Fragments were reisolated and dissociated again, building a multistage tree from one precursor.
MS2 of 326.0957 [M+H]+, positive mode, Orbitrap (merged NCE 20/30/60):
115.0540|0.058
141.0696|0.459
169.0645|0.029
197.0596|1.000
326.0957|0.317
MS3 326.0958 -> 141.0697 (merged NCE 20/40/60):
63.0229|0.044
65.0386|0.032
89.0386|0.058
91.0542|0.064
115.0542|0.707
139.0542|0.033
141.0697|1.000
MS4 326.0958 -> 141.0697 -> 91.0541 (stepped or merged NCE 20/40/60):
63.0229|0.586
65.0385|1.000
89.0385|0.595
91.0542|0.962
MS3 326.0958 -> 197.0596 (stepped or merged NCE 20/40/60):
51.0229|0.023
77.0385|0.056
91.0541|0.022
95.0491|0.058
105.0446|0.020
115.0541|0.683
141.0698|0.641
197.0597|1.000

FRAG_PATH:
C17H16N3O2S+ -(C6H7N3O2S)-> C11H9+ -(C4H2)-> C7H7+
C17H16N3O2S+ -(C4H7N3S)-> C13H9O2+
formula	C17H15N3O2S
smiles	CCc1nnc(NC(=O)c2ccc(Oc3ccccc3)cc2)s1
